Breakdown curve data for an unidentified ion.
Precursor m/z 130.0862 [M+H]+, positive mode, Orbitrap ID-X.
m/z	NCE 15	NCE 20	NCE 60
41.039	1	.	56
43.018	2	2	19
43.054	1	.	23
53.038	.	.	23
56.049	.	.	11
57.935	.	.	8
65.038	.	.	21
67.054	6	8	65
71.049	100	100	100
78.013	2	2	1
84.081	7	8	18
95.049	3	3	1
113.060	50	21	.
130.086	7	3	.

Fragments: 113.060 C6H9O2+, 84.081 C5H10N+, 71.049 C4H7O+, 67.054 C5H7+, 65.038 C5H5+, 56.049 C3H6N+, 53.038 C4H5+, 43.054 C3H7+
Formula: C6H11NO2
Class: Carboxylic acids and derivatives / Amino acids, peptides, and analogues
Smiles: C=CC(N)CCC(=O)O
Name: vigabatrin
